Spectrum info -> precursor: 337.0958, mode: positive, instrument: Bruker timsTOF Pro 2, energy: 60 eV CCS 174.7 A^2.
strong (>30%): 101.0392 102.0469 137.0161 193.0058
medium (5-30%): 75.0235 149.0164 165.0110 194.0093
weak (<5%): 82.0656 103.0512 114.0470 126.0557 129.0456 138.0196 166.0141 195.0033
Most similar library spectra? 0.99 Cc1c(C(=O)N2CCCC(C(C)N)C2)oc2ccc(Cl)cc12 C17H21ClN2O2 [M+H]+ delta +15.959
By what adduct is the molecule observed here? [M+H]+
exact_mass_neutral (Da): 336.0877
Suggest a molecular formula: C16H17ClN2O4
Peak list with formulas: 193.0058 C10H6ClO2+, 137.0161 C8H6Cl+, 102.0469 C8H6+
Write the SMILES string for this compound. Cc1c(C(=O)N2CCCC(O)(C(N)=O)C2)oc2c(Cl)cccc12
